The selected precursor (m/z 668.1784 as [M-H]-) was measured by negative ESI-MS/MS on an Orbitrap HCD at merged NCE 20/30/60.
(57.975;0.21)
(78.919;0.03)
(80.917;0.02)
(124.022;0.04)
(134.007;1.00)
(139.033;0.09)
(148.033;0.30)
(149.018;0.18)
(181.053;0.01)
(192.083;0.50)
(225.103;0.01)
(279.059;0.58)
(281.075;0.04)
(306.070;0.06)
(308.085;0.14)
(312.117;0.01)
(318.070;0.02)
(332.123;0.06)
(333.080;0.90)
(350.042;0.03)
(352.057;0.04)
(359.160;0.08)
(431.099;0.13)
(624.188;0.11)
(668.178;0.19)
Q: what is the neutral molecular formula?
C35H32FN5O4S2
Chemical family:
Tetrahydroisoquinolines
Suggested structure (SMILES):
N(C)(C)CC#Cc1ccc(OCCCc2sc(N3CCc4cccc(C(=O)Nc5nc6ccccc6s5)c4C3)nc2C(=O)O)c(F)c1
